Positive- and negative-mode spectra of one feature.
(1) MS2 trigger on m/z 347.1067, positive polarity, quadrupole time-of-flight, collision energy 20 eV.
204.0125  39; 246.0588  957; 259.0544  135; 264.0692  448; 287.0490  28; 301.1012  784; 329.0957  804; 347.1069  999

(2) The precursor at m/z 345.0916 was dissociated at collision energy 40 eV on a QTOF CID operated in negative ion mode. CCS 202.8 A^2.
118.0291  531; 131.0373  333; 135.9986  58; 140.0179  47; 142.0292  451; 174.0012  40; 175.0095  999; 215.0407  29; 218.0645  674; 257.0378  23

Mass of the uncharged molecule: 346.0994 from 347.1067 as [M+H]+, 346.0989 from 345.0916 as [M-H]-.
Question: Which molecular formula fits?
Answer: C17H18N2O4S
Question: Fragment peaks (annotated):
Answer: from the [M+H]+ precursor, 329.0957 C17H17N2O3S+; 301.1012 C16H17N2O2S+; 259.0544 C13H11N2O2S+; 246.0588 C13H12NO2S+; 204.0125 C10H6NO2S+
Question: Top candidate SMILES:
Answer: CC(C)Oc1ccc(-c2nc(C(=O)NC3(C(=O)O)CC3)cs2)cc1
